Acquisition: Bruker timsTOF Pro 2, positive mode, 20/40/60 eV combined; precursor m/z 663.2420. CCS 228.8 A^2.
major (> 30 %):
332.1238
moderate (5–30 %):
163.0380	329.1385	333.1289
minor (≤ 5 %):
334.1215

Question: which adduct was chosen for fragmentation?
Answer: [2M+H]+
Question: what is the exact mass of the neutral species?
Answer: 331.1168
Question: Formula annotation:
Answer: C16H17N3O5
Question: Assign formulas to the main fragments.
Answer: 332.1238 C16H18N3O5+, 163.0380 C9H7O3+
Question: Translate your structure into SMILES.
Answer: O=C(NC1COCC1Oc1cn[nH]c1)c1cccc2c1OCCO2
